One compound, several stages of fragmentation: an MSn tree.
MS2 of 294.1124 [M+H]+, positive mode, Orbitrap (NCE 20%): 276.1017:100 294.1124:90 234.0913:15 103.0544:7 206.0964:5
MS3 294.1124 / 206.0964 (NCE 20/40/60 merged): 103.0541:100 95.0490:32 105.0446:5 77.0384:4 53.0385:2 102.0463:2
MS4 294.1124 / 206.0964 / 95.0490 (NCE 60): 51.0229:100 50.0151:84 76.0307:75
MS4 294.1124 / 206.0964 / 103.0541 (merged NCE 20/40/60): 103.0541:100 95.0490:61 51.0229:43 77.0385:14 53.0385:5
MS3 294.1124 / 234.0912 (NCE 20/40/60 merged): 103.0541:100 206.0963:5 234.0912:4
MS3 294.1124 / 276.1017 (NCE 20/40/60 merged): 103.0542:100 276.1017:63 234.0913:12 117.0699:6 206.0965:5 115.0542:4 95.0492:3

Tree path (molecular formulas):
C18H16NO3+, minus C3H4O3 gives C15H12N+
C18H16NO3+, minus C2H4O2 gives C16H12NO+
C18H16NO3+, minus H2O gives C18H14NO2+
- Top-ranked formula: C18H15NO3
- Which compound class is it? Oxazoles
- Compound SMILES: C(CC(=O)O)c1nc(-c2ccccc2)c(-c2ccccc2)o1
- Structure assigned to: oxaprozin
